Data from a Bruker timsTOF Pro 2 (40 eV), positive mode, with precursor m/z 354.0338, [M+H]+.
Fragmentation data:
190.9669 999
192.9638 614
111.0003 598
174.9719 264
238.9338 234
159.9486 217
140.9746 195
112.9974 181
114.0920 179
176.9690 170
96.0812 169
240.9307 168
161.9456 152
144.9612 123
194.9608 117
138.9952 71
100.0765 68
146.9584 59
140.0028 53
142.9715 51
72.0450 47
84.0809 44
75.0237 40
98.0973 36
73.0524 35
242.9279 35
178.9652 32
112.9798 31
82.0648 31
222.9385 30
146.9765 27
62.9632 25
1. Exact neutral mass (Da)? 353.0255
2. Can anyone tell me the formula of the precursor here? C13H18Cl2NO4S+
3. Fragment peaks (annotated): 238.9338 C7H5Cl2O3S+, 174.9719 C7H5Cl2O+, 144.9612 C6H3Cl2+, 138.9952 C7H4ClO+, 114.0920 C6H12NO+, 111.0003 C6H4Cl+, 100.0765 C5H10NO+, 96.0812 C6H10N+
4. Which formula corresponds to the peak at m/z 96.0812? C6H10N+
5. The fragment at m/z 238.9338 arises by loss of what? C6H13NO
6. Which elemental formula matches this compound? C13H17Cl2NO4S
7. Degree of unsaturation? 5
8. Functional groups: alcohol, methoxy, sulfonamide, benzene ring, pyrrolidine, aryl chloride
9. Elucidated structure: COc1ccc(S(=O)(=O)N2CC(C)C(CO)C2)c(Cl)c1Cl
